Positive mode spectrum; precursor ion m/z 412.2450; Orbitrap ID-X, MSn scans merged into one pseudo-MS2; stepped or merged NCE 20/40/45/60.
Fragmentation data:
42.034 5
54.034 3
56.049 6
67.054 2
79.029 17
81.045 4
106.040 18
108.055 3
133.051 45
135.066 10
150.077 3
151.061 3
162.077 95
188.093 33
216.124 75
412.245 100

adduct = [M+H]+
formula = C21H29N7O2
smiles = C(#CCN1CCN(C(C)=O)CC1)COC1CCN(c2ncnc3c2ncn3C)CC1
